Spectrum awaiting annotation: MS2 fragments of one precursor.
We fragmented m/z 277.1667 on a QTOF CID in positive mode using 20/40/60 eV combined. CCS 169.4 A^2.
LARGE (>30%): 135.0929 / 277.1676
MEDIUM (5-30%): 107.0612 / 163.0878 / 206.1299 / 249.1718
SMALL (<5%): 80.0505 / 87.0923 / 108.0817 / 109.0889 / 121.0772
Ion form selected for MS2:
[M+H]+
What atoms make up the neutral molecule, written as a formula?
C14H20N4O2
Molecular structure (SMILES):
CC1C(=O)NCCN1C(=O)Cc1cnn2c1CCCC2
